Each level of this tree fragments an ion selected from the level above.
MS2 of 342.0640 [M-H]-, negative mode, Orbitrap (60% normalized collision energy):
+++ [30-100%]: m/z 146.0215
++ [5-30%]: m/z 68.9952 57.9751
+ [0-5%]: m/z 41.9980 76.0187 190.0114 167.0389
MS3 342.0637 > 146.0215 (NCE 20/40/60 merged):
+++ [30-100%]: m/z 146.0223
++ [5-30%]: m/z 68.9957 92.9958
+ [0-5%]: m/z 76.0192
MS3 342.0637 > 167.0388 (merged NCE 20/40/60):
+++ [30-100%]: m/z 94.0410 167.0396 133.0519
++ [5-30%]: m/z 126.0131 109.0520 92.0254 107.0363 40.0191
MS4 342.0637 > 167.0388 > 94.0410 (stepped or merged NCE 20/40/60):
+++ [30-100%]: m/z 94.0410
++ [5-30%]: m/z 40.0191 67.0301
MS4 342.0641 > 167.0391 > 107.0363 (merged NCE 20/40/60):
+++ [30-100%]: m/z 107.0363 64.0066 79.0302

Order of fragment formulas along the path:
C13H11F3N5OS- -(C7H8N4OS)-> C6H3F3N-
C13H11F3N5OS- -(C7H4F3NO)-> C6H7N4S- -(C2H4S)-> C4H3N4-
1. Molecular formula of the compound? C13H12F3N5OS
2. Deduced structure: Cc1nnc(N2CC(NC(=O)c3ccc(C(F)(F)F)nc3)C2)s1
